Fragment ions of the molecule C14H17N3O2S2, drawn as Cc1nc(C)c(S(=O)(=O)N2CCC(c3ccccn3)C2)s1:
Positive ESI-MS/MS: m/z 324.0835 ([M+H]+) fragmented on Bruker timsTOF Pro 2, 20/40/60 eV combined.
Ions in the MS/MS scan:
Strong (>30%) at m/z 106.0661,118.0661,211.0544,324.0839.
Medium (5-30%) at m/z 117.0582,119.0637,120.0819,147.0927,175.9843.
Weak (<5%) at m/z 78.0350,80.0507,91.0550,92.0505,112.0224,260.1222.
